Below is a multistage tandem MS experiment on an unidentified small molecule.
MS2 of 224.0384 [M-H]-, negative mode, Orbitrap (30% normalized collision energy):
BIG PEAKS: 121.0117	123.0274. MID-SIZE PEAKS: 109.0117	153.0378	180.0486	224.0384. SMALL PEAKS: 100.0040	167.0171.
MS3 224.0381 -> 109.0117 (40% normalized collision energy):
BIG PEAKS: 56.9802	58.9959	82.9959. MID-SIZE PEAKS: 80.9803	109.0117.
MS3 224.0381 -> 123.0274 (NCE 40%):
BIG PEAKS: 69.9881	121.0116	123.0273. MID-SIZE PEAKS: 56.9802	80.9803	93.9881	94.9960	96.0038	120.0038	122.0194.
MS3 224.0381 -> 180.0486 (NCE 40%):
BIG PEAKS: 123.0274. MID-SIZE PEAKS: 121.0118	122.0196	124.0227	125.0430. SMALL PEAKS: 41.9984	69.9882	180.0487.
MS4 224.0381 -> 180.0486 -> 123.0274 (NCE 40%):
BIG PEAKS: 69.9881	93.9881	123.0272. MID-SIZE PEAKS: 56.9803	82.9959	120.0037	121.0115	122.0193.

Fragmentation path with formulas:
C10H10NO3S- -(C4H5NO3)-> C6H5S-
C10H10NO3S- -(C3H3NO3)-> C7H7S-
C10H10NO3S- -(CO2)-> C9H10NOS- -(C2H3NO)-> C7H7S-
- Which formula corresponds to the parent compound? C10H11NO3S
- Annotated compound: 2-{4H,5H,6H-cyclopenta[b]thiophen-2-ylformamido}acetic acid
- Structure, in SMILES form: O=C(O)CNC(=O)c1cc2c(s1)CCC2
